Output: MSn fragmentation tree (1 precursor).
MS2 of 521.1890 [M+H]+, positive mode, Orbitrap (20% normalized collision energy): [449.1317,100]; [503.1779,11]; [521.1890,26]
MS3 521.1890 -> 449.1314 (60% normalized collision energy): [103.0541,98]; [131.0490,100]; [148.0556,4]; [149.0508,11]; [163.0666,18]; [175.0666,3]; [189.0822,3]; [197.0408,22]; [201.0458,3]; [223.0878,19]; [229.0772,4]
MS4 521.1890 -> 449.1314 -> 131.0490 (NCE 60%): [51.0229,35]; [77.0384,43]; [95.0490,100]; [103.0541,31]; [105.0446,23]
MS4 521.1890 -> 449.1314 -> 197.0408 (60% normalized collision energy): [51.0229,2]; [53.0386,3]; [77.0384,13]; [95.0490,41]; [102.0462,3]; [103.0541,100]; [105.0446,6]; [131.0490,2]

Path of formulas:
C26H28F3N2O6+ -(C4H8O)-> C22H20F3N2O5+ -(C13H13F3N2O4)-> C9H7O+
C26H28F3N2O6+ -(C4H8O)-> C22H20F3N2O5+ -(C12H13FN2O3)-> C10H7F2O2+
Anyone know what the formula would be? C26H27F3N2O6. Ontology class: Organoheterocyclic compounds > Indoles and derivatives > N-alkylindoles. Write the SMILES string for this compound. CC(C)(CO)c1cc2cc(NC(=O)C3(c4ccc5c(c4)OC(F)(F)O5)CC3)c(F)cc2n1CC(O)CO. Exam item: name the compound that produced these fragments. Tezacaftor.
